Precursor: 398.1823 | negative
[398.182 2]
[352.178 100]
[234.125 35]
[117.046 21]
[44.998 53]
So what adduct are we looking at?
[M+HCOO]-
Top-ranked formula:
C19H23N5O2
Top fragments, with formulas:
352.178 C19H22N5O2-, 234.125 C12H16N3O2-, 117.046 C7H5N2-
Inferred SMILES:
O=C(CCn1ccc2cccnc21)NC1CC(Cn2cccn2)CC1O
MS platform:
Orbitrap ID-X
Energy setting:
15% (normalized)
